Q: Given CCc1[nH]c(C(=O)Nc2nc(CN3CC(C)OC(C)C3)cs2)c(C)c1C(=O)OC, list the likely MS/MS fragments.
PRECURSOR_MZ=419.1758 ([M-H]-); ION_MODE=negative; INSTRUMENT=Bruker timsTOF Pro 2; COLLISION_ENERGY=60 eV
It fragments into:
big peaks [above 30% of base peak]:
97.995	111.003	112.011	166.089
mid-size peaks [5-30%]:
134.061	151.065	234.088
small peaks [below 5%]:
106.067	107.074	136.075	191.080	226.104
